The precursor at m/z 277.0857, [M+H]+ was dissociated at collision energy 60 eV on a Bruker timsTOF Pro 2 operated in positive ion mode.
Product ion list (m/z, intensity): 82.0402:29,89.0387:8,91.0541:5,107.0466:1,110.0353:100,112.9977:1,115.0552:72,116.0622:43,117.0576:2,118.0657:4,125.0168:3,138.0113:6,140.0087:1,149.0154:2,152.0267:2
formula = C13H13ClN4O
fragments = 116.0622 C9H8+; 115.0552 C9H7+; 110.0353 C4H4N3O+
diagnostic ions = 125.0168 = chlorobenzyl
smiles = O=C(Nc1cn[nH]c1)NC1(c2cccc(Cl)c2)CC1
